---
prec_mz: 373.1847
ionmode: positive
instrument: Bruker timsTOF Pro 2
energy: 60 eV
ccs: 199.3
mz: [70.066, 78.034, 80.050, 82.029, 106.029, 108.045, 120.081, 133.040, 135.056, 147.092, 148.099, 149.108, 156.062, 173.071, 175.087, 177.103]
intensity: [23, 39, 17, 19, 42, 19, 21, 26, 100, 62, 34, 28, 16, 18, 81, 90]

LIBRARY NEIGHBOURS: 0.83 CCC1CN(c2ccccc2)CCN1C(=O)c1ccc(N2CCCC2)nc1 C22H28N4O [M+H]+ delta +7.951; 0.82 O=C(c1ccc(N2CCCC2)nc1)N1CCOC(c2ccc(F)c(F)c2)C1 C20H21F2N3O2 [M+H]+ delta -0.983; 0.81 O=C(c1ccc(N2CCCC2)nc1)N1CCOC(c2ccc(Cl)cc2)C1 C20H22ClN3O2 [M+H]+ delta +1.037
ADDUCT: [M+H]+
FORMULA: C20H22F2N4O
SMILES: O=C(c1ccc(N2CCCC2)nc1)N1CCN(c2cc(F)ccc2F)CC1
